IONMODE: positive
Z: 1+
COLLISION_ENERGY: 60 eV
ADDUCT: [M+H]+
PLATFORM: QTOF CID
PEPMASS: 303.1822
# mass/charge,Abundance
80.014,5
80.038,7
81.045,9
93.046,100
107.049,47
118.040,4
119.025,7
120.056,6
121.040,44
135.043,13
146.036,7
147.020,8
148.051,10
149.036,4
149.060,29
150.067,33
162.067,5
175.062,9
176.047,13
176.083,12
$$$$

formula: C16H22N4O2
groups: amide, methoxy, imidazole
smiles: CCC(CC)N(C(=O)c1cnc2ccc(OC)nn12)C1CC1
name: N-cyclopropyl-6-methoxy-N-(pentan-3-yl)imidazo[1,2-b]pyridazine-3-carboxamide
